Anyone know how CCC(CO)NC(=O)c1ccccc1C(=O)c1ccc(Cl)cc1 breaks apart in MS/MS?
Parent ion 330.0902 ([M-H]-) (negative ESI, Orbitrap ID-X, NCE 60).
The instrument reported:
190.0865 [31]  172.0761 [74]  161.0475 [77]  159.0319 [382]  146.0240 [999]  116.0500 [90]  112.0398 [29]  111.0002 [26]  84.0449 [26]  41.9981 [57]
